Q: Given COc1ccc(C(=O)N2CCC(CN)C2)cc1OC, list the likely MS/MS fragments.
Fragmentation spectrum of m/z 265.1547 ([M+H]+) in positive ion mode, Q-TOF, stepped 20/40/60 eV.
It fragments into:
|m/z|int|annotation|
|:-:|:-:|:-:|
|77.0399|0.08|C6H5+|
|79.0554|0.03|C6H7+|
|94.0423|0.04|C6H6O+|
|107.0137|0.02||
|109.0658|0.03|C7H9O+|
|121.0293|0.03|C7H5O2+|
|122.0369|0.05|C7H6O2+|
|137.0604|0.10|C8H9O2+|
|165.0553|1.00|C9H9O3+|
|265.1556|0.09|C14H21N2O3+|
